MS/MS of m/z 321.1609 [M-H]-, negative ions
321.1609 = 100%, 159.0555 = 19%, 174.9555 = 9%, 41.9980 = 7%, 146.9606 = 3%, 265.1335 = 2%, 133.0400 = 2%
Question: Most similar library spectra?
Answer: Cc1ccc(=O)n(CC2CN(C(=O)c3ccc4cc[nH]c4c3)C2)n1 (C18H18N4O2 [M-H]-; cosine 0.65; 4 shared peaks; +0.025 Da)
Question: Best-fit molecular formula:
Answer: C20H22N2O2
Question: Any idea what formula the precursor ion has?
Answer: C20H21N2O2-
Question: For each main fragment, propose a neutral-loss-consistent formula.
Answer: 159.0555 C9H7N2O-; 41.9980 CNO-
Question: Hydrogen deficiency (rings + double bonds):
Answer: 11
Question: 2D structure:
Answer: Cc1cc(C)cc(C(=O)Nc2cccc(N3CCCCC3=O)c2)c1
Question: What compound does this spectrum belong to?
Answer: 3,5-dimethyl-N-[3-(2-oxopiperidin-1-yl)phenyl]benzamide
Question: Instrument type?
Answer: Orbitrap ID-X
Question: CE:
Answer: NCE 20/60 merged
